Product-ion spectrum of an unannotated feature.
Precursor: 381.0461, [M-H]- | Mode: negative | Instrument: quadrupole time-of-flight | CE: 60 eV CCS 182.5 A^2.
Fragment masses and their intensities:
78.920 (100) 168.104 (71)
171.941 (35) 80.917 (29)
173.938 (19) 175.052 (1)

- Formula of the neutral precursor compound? C16H19BrN2O4
- Best-matching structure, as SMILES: O=C(O)C1CC2CCCCC2N1C(=O)Cn1cc(Br)ccc1=O
